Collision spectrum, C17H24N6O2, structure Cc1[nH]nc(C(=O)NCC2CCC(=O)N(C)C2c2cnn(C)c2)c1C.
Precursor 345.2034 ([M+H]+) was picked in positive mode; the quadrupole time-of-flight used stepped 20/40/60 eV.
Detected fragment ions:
<mz>77.0392 80.0504 94.0666 118.0534 121.0750 121.0824 123.0569 124.0767 194.1307 206.1288 234.1622</mz>
<i>39 28 24 24 49 21 43 17 84 100 4</i>
Collision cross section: 211.7
